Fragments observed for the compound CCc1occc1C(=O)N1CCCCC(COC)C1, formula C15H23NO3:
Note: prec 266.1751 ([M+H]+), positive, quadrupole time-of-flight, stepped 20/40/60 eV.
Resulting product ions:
mz,intensity
123.045,999
266.176,170
234.150,169
108.021,82
80.027,35
95.050,30
